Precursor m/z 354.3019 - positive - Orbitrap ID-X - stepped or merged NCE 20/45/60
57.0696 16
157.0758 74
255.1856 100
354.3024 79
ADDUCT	[M]+
FORMULA	C24H38N2+
SMILES	CCCCCCC[n+]1ccc(-c2cc[n+](CCCCCCC)cc2)cc1
NAME	1,1'-diheptyl-4,4'-bipyridinium
